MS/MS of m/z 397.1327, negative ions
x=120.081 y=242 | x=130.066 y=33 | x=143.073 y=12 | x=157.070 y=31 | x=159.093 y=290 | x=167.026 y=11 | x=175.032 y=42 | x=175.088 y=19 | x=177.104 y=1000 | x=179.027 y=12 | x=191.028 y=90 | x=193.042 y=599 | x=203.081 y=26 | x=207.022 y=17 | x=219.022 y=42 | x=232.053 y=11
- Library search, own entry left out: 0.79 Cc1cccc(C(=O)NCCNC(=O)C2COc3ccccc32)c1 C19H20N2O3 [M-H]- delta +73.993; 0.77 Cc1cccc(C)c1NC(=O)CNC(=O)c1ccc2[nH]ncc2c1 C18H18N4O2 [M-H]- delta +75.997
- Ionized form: [M-H]-
- Exact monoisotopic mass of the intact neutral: 398.1397
- Molecular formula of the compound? C22H23ClN2O3
- Which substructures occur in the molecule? amide; benzene ring; aryl chloride
- Translate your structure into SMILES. Cc1cccc(C)c1NC(=O)CNC(=O)C1CC12CCOc1ccc(Cl)cc12
- MS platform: Bruker timsTOF Pro 2
- Energy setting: 40 eV
- CCS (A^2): 201.5
